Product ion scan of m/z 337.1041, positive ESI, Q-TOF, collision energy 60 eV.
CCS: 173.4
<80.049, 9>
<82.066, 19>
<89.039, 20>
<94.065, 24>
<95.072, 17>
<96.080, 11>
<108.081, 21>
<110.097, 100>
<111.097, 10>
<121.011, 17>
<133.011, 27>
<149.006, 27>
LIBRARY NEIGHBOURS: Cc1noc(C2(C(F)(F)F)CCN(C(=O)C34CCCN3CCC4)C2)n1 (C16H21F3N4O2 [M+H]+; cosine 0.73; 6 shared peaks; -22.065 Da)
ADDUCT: [M+H]+
CANDIDATE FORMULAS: C16H20N2O2S2 (+0.6 ppm), C21H14F2O2 (+1.9 ppm), C8H21FN4O5S2 (+9.2 ppm); 94 CHNOPSFCl formulas within 10 ppm
FORMULA: C16H20N2O2S2
SMILES: CN1CCC2CN(S(=O)(=O)c3csc4ccccc34)CC2C1
